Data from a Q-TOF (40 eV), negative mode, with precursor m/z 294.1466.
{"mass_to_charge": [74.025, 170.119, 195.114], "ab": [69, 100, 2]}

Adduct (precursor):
[M-H]-
Neutral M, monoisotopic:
295.1532
Formula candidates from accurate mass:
C15H17N7 (-2.3 ppm), C14H21N3O4 (+2.3 ppm), C8H22N7O3P (+5.8 ppm), C12H18FN7O (-6.1 ppm), C13H24F2NO2P (+8.8 ppm); 19 CHNOPSFCl formulas within 10 ppm
Candidate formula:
C14H21N3O4
What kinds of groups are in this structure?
carboxylic acid, amide, pyrazole
Inferred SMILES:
C1C(C)CCCC1OCC(=O)Nc1ccn(CC(=O)O)n1
